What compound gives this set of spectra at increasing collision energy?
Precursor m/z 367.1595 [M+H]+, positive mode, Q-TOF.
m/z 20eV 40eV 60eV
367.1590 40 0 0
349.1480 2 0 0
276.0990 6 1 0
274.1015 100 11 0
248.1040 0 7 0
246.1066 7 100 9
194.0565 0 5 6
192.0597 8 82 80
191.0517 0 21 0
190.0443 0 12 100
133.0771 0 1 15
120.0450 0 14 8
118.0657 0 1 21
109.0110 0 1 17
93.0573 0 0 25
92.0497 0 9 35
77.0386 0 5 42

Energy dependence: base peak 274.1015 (C14H16N3OS+) at low CE -> 190.0443 (C9H8N3S+) at high CE.
1. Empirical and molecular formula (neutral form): C20H22N4OS
2. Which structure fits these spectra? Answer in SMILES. Cc1nnc(SC(C(=O)Nc2ccccc2)C(C)C)n1-c1ccccc1
3. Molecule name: 3-methyl-2-[(5-methyl-4-phenyl-4H-1,2,4-triazol-3-yl)sulfanyl]-N-phenylbutanamide
